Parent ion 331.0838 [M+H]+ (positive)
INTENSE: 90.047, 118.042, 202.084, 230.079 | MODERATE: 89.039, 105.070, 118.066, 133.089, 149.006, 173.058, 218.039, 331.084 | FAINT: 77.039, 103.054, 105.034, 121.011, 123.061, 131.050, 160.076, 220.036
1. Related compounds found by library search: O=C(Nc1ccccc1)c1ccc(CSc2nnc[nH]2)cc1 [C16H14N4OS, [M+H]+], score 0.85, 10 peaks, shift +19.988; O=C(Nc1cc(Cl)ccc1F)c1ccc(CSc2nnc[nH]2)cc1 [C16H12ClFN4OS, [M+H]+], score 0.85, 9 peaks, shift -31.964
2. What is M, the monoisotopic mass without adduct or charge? 330.0762
3. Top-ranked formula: C13H13F3N4OS
4. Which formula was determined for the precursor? C13H14F3N4OS+
5. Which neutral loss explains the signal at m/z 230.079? C2H3N3S
6. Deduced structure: CN(CC(F)(F)F)C(=O)c1ccc(CSc2nnc[nH]2)cc1
7. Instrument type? Bruker timsTOF Pro 2
8. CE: stepped 20/40/60 eV
9. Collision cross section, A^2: 169.1
